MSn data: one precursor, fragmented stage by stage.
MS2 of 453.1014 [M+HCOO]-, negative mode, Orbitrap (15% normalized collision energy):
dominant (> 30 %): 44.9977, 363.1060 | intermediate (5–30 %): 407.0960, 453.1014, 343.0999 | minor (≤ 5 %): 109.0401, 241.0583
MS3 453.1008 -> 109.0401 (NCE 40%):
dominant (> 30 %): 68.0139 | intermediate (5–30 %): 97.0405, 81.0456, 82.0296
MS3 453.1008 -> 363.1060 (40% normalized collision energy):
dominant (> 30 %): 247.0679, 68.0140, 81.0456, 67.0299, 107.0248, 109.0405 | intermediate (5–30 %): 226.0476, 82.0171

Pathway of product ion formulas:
C19H16F3N4O6- -(C14H11F3N2O5)-> C5H5N2O-
C19H16F3N4O6- -(C2H2O4)-> C17H14F3N4O2-
- Formula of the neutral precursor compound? C18H15F3N4O4
- Give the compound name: Contezolid
- In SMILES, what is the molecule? O=C1C=CN(c2c(F)cc(N3CC(CNc4ccon4)OC3=O)c(F)c2F)CC1
